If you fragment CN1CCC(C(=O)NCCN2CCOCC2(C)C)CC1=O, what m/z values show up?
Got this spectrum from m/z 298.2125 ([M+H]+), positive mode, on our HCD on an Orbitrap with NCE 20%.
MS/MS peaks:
High [>30%]: [183.1128 [C9H15N2O2+] 298.2124 [C15H28N3O3+]]
Low [<5%]: [116.1069 [C6H14NO+]]
